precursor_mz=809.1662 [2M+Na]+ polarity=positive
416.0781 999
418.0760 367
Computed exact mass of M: 393.0880. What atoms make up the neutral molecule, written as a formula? C21H16ClN3O3. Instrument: Bruker timsTOF Pro 2. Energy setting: stepped 20/40/60 eV. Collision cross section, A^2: 269.2.
